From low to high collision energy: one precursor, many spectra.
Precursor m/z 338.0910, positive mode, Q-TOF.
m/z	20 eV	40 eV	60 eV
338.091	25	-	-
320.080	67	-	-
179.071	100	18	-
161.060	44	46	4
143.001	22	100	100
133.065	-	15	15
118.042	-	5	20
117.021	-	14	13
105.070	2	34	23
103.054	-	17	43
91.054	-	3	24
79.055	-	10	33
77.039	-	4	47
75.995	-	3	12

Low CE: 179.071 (C10H11O3+) most intense. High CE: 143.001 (C5H4ClN2O+) most intense.
adduct: [M+H]+
formula: C15H16ClN3O4
smiles: COc1cc(C(=O)O)ccc1CCNC(=O)c1c(Cl)cnn1C
